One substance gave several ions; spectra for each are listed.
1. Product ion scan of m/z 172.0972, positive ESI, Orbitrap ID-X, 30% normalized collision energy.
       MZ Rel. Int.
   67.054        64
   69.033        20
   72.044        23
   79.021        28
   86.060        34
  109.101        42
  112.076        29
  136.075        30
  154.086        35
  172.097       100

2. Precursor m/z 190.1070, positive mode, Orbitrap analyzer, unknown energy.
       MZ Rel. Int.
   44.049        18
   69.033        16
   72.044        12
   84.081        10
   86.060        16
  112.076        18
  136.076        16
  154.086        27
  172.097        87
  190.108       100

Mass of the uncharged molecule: 189.1005 from 172.0972 as [M+H-H2O]+, 189.0997 from 190.1070 as [M+H]+.
formula	C8H15NO4
fragments	from the [M+H-H2O]+ precursor, 154.086 C8H12NO2+; 136.075 C8H10NO+; 112.076 C6H10NO+; 86.060 C4H8NO+; 67.054 C5H7+
np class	Alkaloids / Lysine alkaloids
smiles	OC1CN2CCC(O)C2C(O)C1O
main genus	Castanospermum
